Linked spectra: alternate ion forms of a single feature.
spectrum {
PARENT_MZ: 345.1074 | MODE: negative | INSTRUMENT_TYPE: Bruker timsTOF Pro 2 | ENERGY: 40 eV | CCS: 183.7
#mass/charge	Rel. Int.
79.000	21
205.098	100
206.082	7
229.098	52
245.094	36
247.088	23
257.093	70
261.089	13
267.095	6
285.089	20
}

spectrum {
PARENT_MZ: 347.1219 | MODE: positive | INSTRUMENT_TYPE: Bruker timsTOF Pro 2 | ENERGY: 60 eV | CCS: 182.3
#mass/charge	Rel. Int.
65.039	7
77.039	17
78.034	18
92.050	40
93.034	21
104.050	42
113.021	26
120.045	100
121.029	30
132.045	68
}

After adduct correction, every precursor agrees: 346.1147 from 345.1074 as [M-H]-; 346.1146 from 347.1219 as [M+H]+.
- Which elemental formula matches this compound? C15H17F3N2O4
- Assign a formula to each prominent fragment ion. from the [M-H]- precursor, 285.089 C15H13N2O4-; 257.093 C14H13N2O3-; 229.098 C13H13N2O2-; 205.098 C11H13N2O2-; 79.000 C2HF2O-
- Write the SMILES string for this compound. O=C(COCC(F)(F)F)Nc1ccc(C(=O)N2CCOCC2)cc1
- Common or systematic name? N-[4-(morpholine-4-carbonyl)phenyl]-2-(2,2,2-trifluoroethoxy)acetamide
